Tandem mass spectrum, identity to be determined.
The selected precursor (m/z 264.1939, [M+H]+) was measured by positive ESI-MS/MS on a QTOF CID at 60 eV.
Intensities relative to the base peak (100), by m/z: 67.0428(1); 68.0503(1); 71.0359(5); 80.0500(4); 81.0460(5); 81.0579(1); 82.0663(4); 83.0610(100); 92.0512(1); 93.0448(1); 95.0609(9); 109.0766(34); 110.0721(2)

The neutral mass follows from [M+H]+ as 264.1939 - 1.0073 = 263.1866 Da.
Within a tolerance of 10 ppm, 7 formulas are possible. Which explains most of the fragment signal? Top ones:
C9H22FN7O -1.4 ppm, 72%
C14H24F3N +2.0 ppm, 5%
C12H21N7 +3.0 ppm, 100%
C16H25NO2 -7.2 ppm, 12%
C9H25N7S -9.8 ppm, 67%
C12H21N7 (+3.0 ppm, RDBE 6) gives the best fit to the product ions.
Diagnostic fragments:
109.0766 C6H9N2+, loss of C6H13N5
95.0609 C5H7N2+, loss of C7H15N5
83.0610 C4H7N2+, loss of C8H15N5
81.0460 C4H5N2+, loss of C8H17N5
80.0500 C5H6N+, loss of C7H16N6
71.0359 CH3N4+, loss of C11H19N3
Portions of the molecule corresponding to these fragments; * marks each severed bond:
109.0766 *CCn1cc(C)cn1
95.0609 *Cn1cc(C)cn1
83.0610 *n1cc(C)cn1
81.0460 *n1cc(C)cn1
Result: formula C12H21N7, SMILES CCCCn1nnnc1CNCCn1cc(C)cn1
